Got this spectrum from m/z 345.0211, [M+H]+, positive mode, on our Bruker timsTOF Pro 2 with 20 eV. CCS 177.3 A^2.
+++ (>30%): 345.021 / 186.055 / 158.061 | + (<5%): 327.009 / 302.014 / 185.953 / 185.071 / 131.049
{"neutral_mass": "344.0135", "precursor_ion": "C15H10ClN4O2S+", "fragments": "327.009 C15H8ClN4OS+; 158.061 C10H8NO+", "neutral_losses": "H2O (water) to 327.009", "formula": "C15H9ClN4O2S", "rdbe": "13", "groups": "benzene ring; pyridine; thiazole; aryl chloride", "smiles": "Cn1c(-c2nc(-c3ncsc3Cl)no2)cc2ccccc2c1=O"}
